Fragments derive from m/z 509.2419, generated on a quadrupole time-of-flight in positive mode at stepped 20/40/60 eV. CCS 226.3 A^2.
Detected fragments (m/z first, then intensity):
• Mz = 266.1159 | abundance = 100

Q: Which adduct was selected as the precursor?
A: [2M+Na]+
Q: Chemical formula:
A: C15H17NO2
Q: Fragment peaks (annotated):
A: 266.1159 C15H17NNaO2+
